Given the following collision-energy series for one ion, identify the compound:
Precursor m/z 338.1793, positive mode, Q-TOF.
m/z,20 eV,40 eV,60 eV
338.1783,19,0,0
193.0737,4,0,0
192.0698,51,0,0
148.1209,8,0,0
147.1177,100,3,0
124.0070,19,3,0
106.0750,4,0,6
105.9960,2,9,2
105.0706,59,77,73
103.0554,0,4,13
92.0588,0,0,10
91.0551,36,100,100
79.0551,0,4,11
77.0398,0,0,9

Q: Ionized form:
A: [M+H]+
Q: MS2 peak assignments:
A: 192.0698 C7H14NO3S+; 147.1177 C11H15+; 124.0070 C2H6NO3S+; 105.0706 C8H9+; 103.0554 C8H7+; 79.0551 C6H7+
Q: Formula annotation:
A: C18H27NO3S
Q: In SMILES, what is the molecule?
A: CC(NC(=O)CS(=O)(=O)C1CCCC1)C(C)(C)c1ccccc1
